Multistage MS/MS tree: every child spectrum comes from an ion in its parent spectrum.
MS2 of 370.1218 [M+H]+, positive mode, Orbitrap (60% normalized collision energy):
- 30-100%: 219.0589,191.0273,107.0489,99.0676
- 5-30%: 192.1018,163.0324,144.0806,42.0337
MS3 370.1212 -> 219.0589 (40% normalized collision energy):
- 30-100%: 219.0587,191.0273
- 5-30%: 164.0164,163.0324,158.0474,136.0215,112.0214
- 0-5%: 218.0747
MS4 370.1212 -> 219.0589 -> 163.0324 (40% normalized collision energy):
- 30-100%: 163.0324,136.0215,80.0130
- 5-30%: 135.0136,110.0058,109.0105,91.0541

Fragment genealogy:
C19H20N3O3S+ -(C8H9NO2)-> C11H11N2OS+ -(C3H4O)-> C8H7N2S+
Determine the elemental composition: C19H19N3O3S. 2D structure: O=C(COc1ccccc1)NCCCn1nc(-c2cccs2)ccc1=O.
